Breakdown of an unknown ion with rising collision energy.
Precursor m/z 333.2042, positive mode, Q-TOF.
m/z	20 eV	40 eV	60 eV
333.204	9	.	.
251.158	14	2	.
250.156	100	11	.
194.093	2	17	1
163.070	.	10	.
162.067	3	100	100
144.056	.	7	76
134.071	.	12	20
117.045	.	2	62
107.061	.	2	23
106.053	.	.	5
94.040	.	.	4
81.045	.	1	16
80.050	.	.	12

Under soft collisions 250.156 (C13H20N3O2+) leads; under hard collisions 162.067 (C8H8N3O+) leads.
{"adduct": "[M+H]+", "fragments": "250.156 C13H20N3O2+; 194.093 C9H12N3O2+; 162.067 C8H8N3O+; 144.056 C8H6N3+; 134.071 C7H8N3+; 117.045 C7H5N2+; 107.061 C6H7N2+; 81.045 C4H5N2+", "formula": "C16H24N6O2", "smiles": "O(CC(C)C)c1cncc(N2CC(OC)CC2c2nncn2C)n1"}
